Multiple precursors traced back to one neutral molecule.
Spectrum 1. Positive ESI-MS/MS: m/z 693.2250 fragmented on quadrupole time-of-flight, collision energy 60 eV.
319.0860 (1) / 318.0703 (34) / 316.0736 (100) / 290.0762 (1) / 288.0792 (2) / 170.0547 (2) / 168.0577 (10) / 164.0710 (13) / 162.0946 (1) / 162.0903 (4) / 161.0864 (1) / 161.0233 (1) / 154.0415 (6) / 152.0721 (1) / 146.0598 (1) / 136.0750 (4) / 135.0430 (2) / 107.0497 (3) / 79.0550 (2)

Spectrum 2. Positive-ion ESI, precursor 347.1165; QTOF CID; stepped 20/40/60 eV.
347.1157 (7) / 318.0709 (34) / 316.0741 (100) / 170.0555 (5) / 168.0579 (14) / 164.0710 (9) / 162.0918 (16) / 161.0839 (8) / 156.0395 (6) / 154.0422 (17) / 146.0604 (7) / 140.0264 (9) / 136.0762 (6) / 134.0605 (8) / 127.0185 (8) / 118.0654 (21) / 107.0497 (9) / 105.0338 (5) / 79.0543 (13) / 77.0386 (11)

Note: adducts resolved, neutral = 346.1089 from 693.2250 as [2M+H]+, 346.1092 from 347.1165 as [M+H]+.
What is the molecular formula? C18H19ClN2O3. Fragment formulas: from the [2M+H]+ precursor, 316.0736 C17H15ClNO3+, 168.0577 C9H11ClN+, 164.0710 C9H10NO2+, 154.0415 C8H9ClN+, 136.0750 C8H10NO+. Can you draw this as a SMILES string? c1(N(CC)C(=O)COc2cccc(C(=O)NC)c2)ccccc1Cl.
